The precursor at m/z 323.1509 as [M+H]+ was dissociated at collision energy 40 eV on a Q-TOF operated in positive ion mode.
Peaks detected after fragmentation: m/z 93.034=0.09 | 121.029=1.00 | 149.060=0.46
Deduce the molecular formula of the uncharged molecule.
C18H18N4O2
Canonical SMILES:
CCOc1ccc(C(=O)Nc2ccccc2-c2nncn2C)cc1
